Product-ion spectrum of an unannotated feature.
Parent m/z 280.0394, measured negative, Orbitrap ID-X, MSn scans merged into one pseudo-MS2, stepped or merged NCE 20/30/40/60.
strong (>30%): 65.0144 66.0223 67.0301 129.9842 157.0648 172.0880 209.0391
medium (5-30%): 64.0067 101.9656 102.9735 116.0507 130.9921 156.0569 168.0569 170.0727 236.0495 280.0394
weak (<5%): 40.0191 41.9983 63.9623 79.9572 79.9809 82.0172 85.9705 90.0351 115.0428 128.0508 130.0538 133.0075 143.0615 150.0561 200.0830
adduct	[M-H]-
formula	C11H11N3O4S
groups	carboxylic acid, aniline nitrogen, sulfonamide, benzene ring, pyrazole
smiles	CN(c1ccccc1C(=O)O)S(=O)(=O)c1cn[nH]c1
name	2-(N-methyl-1H-pyrazole-4-sulfonamido)benzoic acid
